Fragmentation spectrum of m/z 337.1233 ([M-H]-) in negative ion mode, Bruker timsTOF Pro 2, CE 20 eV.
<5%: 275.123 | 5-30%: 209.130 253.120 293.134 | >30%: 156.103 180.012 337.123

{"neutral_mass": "338.1300", "fragments": "293.134 C15H21N2O2S-, 253.120 C12H17N2O4-, 209.130 C11H17N2O2-, 180.012 C8H6NO2S-, 156.103 C8H14NO2-", "neutral_losses": "CO2 (carbon dioxide) to 293.134", "formula": "C16H22N2O4S", "smiles": "CC(NC(=O)c1cccs1)C(=O)N1CCCCC1CCC(=O)O"}
